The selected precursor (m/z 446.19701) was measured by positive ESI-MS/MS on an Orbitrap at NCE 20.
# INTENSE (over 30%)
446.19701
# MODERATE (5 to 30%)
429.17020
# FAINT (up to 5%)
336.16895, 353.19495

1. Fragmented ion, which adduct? [M+H]+
2. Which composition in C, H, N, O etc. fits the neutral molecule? C20H27N7O3S
3. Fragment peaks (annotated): 429.17020 C20H25N6O3S+
4. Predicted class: Organoheterocyclic compounds > Diazinanes > Piperazines
5. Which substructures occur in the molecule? amide, aniline nitrogen, sulfonamide, benzene ring, piperazine, pyrimidine
6. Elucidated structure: CCS(=O)(=O)N1CCN(c2ccc(Nc3ncc(C(N)=O)c(NC4CC4)n3)cc2)CC1
7. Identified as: Cerdulatinib
